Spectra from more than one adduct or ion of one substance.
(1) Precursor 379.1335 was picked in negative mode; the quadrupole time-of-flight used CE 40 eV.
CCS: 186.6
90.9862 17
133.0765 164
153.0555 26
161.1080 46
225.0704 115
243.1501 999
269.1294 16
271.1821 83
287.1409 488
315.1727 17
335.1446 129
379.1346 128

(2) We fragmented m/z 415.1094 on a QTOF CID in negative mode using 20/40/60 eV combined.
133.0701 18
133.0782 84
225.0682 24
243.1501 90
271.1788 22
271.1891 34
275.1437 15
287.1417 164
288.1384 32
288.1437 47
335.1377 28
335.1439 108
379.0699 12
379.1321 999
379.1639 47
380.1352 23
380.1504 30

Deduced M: 380.1408 from 379.1335 as [M-H]-, 380.1400 from 415.1094 as [M+Cl]-.
Question: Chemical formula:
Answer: C18H24N2O5S
Question: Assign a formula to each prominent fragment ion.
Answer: from the [M+Cl]- precursor, 379.1321 C18H23N2O5S-, 335.1439 C17H23N2O3S-, 243.1501 C15H19N2O-
Question: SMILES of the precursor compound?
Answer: Cc1ccc(NC(=O)C2CCCC(C(=O)O)C2)cc1N1CCCS1(=O)=O
